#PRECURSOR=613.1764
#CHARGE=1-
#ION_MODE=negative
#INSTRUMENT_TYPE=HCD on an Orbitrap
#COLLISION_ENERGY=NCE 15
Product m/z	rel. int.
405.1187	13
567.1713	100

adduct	[M+HCOO]-
formula	C26H32O14
precursor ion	C27H33O16-
neutral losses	CH2O2 (formic acid from the adduct) to 567.1713
rdbe	11
class	Phenylpropanoids and polyketides > Stilbenes > Stilbene glycosides
np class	Shikimates and Phenylpropanoids / Stilbenoids
smiles	c1(OC2OC(CO)C(O)C(O)C2O)ccc(C=Cc2cc(O)cc(OC3OC(CO)C(O)C(O)C3O)c2)c(O)c1
name	Mulberroside A
main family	Moraceae
